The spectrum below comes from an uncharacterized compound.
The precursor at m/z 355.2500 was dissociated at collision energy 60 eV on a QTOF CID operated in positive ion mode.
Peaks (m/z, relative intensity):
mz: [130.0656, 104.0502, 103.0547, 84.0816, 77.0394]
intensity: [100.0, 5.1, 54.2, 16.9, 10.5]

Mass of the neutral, [M+H]+ basis: 355.2500 - 1.0073 = 354.2427 Da
Of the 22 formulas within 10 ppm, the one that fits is C21H30N4O (+2.2 ppm, RDBE 9).
Annotated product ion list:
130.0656 C9H8N+, loss of C12H23N3O
104.0502 C7H6N+, loss of C14H25N3O
103.0547 C8H7+, loss of C13H24N4O
84.0816 C5H10N+, loss of C16H21N3O; tetrahydropyridinium (piperidine type)
77.0394 C6H5+, loss of C15H26N4O; phenyl
Matched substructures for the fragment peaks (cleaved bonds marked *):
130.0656 *C(C)c1cccc(C#N)c1
104.0502 *c1cccc(C#N)c1
103.0547 *c1cccc(C(*)C)c1
84.0816 *C1CCN(*)CC1
Answer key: 3-{1-[1-(3-cyanophenyl)ethyl]piperidin-4-yl}-1-cyclohexylurea (C21H30N4O); SMILES CC(c1cccc(C#N)c1)N1CCC(NC(=O)NC2CCCCC2)CC1
